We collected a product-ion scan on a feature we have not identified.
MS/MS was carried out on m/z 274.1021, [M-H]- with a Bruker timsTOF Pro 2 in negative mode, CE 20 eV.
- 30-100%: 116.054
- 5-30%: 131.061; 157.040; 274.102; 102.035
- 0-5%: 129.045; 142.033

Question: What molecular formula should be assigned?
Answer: C14H17N3OS
Question: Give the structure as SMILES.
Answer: c1ccc(C#N)cc1CNC(=O)NC1CCCSC1
